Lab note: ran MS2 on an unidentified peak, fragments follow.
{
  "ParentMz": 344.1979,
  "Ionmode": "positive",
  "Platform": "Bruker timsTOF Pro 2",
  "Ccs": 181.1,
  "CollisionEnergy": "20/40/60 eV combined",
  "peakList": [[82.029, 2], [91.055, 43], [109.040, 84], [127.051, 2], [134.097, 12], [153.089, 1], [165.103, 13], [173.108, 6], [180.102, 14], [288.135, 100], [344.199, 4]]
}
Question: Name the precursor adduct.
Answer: [M+H]+
Question: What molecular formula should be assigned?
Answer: C19H25N3O3
Question: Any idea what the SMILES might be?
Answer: Cc1c(C(=O)N(Cc2ccccc2)C(C)C(=O)O)cnn1C(C)(C)C
